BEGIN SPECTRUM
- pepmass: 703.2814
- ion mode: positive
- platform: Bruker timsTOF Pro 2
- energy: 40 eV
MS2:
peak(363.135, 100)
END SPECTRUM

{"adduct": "[2M+Na]+", "formula": "C16H24N2O4S"}
